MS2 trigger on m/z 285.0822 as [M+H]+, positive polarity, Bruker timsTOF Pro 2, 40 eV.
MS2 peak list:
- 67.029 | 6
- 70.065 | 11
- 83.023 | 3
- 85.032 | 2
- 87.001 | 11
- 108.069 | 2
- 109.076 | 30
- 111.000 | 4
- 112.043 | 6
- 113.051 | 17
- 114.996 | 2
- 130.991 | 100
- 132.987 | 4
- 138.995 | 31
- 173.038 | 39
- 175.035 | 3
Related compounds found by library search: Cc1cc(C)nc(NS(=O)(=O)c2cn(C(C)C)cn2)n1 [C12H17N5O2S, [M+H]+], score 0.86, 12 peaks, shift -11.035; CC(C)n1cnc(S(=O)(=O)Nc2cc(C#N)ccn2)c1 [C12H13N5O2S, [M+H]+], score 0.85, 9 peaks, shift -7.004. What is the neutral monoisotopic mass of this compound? 284.0743. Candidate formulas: C11H13FN4O2S (+2.1 ppm), C16H10F2N2O (-4.2 ppm), C8H17N2O7P (-8.5 ppm); 38 CHNOPSFCl formulas within 10 ppm. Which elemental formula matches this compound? C11H13FN4O2S. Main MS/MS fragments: 173.038 C6H9N2O2S+; 130.991 C3H3N2O2S+; 109.076 C6H9N2+. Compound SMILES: CC(C)n1cnc(S(=O)(=O)Nc2ncccc2F)c1.
